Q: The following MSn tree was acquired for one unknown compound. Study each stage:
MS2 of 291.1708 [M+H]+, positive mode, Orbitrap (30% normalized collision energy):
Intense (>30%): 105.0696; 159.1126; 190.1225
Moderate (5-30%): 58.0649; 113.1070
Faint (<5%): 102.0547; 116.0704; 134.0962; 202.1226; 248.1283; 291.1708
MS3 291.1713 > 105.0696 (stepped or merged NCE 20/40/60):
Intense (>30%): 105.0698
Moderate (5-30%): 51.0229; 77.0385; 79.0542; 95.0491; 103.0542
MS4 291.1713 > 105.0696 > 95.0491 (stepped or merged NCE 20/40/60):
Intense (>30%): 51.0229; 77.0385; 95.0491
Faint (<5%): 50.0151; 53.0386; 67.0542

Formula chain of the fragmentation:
C16H23N2O3+ -(C8H14N2O3)-> C8H9+
Q: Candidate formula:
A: C16H22N2O3
Q: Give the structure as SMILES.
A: CC(C(=O)N1CCCN(CC(=O)O)CC1)c1ccccc1
